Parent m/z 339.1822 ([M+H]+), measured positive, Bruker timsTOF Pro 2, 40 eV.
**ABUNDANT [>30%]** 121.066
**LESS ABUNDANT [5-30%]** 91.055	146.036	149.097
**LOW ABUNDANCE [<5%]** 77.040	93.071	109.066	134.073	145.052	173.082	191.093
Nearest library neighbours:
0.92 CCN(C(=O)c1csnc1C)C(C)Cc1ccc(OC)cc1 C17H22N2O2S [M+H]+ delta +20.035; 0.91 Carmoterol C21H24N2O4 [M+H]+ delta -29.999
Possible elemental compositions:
C19H22N4O2 (+1.9 ppm), C11H26N6O4S (+3.8 ppm), C19H27FO2S (+9.9 ppm); 39 CHNOPSFCl formulas within 10 ppm
Provide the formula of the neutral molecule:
C19H22N4O2
Q: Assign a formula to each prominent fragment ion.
191.093 C9H11N4O+, 149.097 C10H13O+, 146.036 C7H4N3O+, 145.052 C7H5N4+, 121.066 C8H9O+, 91.055 C7H7+
Give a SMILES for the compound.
CCN(C(=O)c1cn2cccnc2n1)C(C)Cc1ccc(OC)cc1
